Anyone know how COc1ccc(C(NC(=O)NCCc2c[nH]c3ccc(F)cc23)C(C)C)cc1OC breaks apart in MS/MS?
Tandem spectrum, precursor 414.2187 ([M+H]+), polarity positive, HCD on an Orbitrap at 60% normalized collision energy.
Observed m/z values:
[55.0542, 137] C4H7+ / [72.0807, 152] C4H10N+ / [136.0520, 180] / [138.0676, 230] / [151.0754, 999] C9H11O2+ / [162.0714, 341] C10H9FN+ / [165.0912, 82] / [193.1224, 139] C12H17O2+
